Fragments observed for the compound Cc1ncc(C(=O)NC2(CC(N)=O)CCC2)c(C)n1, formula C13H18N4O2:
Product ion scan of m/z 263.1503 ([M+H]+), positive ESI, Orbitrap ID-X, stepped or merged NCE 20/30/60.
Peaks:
53.002 [9]; 56.049 [12]; 67.018 [15]; 67.054 [3]; 69.070 [5]; 70.065 [14]; 80.049 [10]; 94.028 [46]; 95.049 [74]; 107.060 [14]; 112.039 [10]; 112.076 [7]; 129.102 [10]; 135.055 [100]; 136.050 [4]; 152.082 [7]; 190.061 [4]; 204.113 [51]; 246.124 [66]; 263.150 [21]
